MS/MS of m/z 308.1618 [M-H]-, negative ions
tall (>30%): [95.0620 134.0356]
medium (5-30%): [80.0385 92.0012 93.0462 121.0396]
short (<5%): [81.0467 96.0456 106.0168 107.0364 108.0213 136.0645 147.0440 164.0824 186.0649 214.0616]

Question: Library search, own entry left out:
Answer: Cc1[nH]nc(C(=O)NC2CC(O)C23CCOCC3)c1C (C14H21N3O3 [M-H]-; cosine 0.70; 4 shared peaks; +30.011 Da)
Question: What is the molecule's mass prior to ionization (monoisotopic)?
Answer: 309.1689
Question: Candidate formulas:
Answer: C15H23N3O4 (+0.7 ppm), C9H24N7O3P (+4.1 ppm), C11H19N9O2 (+9.4 ppm); 20 CHNOPSFCl formulas within 10 ppm
Question: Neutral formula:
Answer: C15H23N3O4
Question: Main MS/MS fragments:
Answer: 134.0356 C6H4N3O-; 121.0396 C6H5N2O-; 95.0620 C5H7N2-; 93.0462 C5H5N2-; 80.0385 C4H4N2-
Question: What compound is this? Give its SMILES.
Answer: CCOC1CC(NC(=O)c2cn(C)nc2C)(C(=O)O)C1(C)C
Question: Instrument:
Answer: Bruker timsTOF Pro 2
Question: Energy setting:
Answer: 60 eV
Question: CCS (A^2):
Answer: 181.9
